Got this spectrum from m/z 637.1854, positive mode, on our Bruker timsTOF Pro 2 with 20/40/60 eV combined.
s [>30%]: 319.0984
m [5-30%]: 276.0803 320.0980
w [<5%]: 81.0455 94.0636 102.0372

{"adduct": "[2M+H]+", "formula": "C13H14N6O2S", "smiles": "N#Cc1ccc(S(=O)(=O)NC2CCc3nnnn3CC2)cc1"}
